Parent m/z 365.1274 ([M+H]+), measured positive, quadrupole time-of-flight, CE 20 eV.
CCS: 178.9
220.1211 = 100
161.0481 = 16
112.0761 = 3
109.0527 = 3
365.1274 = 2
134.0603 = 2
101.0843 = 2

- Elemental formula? C16H20N4O4S
- Major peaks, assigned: 220.1211 C12H16N2O2+, 112.0761 C6H10NO+
- Give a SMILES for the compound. CCCNC(=O)C1CN(S(=O)(=O)c2cnn(C)c2)c2ccccc2O1
